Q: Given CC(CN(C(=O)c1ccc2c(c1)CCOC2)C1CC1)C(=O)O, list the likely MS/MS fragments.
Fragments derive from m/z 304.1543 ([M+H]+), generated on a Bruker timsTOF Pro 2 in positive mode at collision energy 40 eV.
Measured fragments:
161.0602 [100]
133.0652 [24]
103.0544 [13]
105.0702 [8]
79.0547 [2]
77.0386 [2]
CCS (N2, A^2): 171.9
